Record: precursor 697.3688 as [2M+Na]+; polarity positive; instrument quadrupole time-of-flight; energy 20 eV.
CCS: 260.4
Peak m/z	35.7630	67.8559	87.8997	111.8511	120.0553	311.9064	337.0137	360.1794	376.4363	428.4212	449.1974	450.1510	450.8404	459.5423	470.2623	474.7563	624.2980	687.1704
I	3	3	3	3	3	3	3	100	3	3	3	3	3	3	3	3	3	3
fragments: 360.1794 C19H23N5NaO+
formula: C19H23N5O
rdbe: 11
groups: urea; benzene ring
smiles: CC(NC(=O)N(C)CCc1cccc2ccccc12)c1nncn1C
